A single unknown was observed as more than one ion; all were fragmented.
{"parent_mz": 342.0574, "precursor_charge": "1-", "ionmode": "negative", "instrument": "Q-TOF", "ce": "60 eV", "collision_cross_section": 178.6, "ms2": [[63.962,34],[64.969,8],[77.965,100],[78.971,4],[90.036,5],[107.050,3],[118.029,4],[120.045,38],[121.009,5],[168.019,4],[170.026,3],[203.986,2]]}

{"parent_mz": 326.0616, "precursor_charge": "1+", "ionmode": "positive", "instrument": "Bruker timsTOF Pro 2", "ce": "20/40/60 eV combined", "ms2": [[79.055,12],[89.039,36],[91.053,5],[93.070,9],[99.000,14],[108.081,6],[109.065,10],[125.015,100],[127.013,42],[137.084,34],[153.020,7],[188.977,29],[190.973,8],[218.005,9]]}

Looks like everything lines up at 343.0647 from 342.0574 as [M-H]-; 343.0649 from 326.0616 as [M+H-H2O]+ neutral.
Molecular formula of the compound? C15H18ClNO4S. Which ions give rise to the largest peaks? from the [M-H]- precursor, 120.045 C7H6NO-; 77.965 NO2S-; 63.962 O2S-. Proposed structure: Cc1cccc(Cl)c1S(=O)(=O)N1CCC2(CC1)CC2C(=O)O.
